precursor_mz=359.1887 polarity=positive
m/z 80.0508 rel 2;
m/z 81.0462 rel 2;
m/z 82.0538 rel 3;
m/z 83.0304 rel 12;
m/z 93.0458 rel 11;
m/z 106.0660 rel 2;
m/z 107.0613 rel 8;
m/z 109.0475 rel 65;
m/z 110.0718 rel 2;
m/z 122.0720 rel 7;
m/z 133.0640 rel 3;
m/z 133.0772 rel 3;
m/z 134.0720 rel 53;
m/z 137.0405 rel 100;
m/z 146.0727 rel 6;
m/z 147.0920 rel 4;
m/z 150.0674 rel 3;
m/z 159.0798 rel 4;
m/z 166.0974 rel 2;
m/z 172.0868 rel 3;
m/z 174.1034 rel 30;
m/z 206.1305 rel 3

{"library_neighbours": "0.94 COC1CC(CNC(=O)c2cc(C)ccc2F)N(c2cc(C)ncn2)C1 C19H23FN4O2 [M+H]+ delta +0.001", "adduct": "[M+H]+", "neutral_mass": "358.1805", "candidate_formulas": "C9H24F2N10OS (-2.5 ppm), C19H23FN4O2 (+2.6 ppm), C15H28F2O7 (+3.1 ppm), C20H32Cl2O (-4.5 ppm); 59 CHNOPSFCl formulas within 10 ppm", "formula": "C19H23FN4O2", "smiles": "COC1CC(CNC(=O)c2cccc(C)c2F)N(c2cc(C)ncn2)C1", "instrument": "Bruker timsTOF Pro 2", "collision_energy": "60 eV", "ccs": "186.0"}
